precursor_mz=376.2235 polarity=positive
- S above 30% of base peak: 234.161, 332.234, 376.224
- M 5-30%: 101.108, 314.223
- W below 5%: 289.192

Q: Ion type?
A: [M+H]+
Q: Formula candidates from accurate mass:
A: C20H29N3O4 (+1.1 ppm), C15H29F4N3O3 (+4.6 ppm), C11H28F3N9S (+5.8 ppm), C13H29ClF3N7 (+9.9 ppm); 41 CHNOPSFCl formulas within 10 ppm
Q: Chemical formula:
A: C20H29N3O4
Q: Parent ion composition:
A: C20H30N3O4+
Q: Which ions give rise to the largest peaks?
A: 332.234 C19H30N3O2+; 314.223 C19H28N3O+; 289.192 C17H25N2O2+; 234.161 C13H20N3O+; 101.108 C5H13N2+
Q: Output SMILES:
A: CC(C)(C)C(C(=O)O)C(=O)Nc1cccc(CC(=O)N2CCN(C)CC2)c1
Q: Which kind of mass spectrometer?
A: Bruker timsTOF Pro 2
Q: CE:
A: 20 eV
Q: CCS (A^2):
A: 187.5
